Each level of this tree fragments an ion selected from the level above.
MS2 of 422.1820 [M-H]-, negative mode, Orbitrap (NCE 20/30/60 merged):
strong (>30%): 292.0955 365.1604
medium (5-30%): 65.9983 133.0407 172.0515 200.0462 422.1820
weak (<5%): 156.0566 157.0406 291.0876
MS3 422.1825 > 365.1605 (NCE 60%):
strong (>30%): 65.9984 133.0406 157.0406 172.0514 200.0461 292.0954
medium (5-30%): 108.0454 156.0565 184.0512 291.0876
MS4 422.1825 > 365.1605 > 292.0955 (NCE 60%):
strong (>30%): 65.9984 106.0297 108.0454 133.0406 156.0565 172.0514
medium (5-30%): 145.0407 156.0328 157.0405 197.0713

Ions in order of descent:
C22H24N5O4- -(C2H3NO)-> C20H21N4O3- -(C4H9O)-> C16H12N4O2-
- Chemical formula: C22H25N5O4
- Structure, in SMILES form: CNC(=O)Nc1cc(Oc2cncc(C)c2)c(-c2ccc(OCC(C)(C)O)nc2)cn1
